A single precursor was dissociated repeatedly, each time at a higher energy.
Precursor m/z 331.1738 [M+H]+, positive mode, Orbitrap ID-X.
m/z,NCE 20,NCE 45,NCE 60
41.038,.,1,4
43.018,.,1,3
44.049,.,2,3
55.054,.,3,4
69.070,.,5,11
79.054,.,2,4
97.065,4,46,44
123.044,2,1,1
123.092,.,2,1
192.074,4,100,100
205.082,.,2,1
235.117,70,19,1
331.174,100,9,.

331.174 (C15H22F3N4O+) is most intense at low collision energy but is overtaken by 192.074 (C7H9F3N3+) at high collision energy.
- Which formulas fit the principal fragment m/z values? 235.117 C9H14F3N4+, 192.074 C7H9F3N3+, 97.065 C6H9O+, 69.070 C5H9+
- Formula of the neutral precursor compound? C15H21F3N4O
- Canonical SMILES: n1nc2n(c1CN(C)C(=O)C1CC1(C)C)CC(C(F)(F)F)CC2
